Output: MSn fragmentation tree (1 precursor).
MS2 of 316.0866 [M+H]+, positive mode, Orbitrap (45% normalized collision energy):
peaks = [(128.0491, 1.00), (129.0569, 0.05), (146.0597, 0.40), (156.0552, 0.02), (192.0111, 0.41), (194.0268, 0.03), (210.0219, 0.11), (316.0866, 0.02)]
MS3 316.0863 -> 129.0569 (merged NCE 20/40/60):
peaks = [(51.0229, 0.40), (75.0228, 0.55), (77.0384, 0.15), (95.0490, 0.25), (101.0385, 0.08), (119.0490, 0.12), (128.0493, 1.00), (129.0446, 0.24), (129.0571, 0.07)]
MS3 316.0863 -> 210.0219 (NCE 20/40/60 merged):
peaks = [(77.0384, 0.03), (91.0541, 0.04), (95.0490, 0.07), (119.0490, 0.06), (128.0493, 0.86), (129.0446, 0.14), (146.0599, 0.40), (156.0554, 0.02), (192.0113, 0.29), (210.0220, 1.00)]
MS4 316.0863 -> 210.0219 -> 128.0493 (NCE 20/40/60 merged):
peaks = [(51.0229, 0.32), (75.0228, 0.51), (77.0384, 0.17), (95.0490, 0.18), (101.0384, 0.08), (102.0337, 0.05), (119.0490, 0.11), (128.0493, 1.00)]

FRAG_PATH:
C14H14N5O2S+ -(C5H7N4O2S)-> C9H7N+
formula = C14H13N5O2S
smiles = O=S(=O)(c1cccc2cccnc12)N1CC(n2nccn2)C1
